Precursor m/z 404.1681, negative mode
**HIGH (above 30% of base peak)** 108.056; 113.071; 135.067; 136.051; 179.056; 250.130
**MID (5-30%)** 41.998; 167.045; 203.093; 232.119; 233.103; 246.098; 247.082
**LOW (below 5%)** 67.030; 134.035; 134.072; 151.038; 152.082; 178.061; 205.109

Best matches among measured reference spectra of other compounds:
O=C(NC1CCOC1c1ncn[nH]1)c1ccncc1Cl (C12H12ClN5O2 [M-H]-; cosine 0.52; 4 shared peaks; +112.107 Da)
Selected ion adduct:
[M-H]-
Proposed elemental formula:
C17H23N7O5
What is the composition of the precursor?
C17H22N7O5-
Formula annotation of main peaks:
250.130 C11H16N5O2-, 113.071 C5H9N2O-, 108.056 C5H6N3-
Assign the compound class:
Organic acids and derivatives > Carboxylic acids and derivatives > Amino acids, peptides, and analogues
Translate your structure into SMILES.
CN1C(=O)CC(C(=O)NC(Cc2cnc[nH]2)C(=O)N2CCCC2C(N)=O)NC1=O
Exam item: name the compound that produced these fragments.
Taltirelin
Instrument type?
Orbitrap ID-X
Which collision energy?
NCE 30
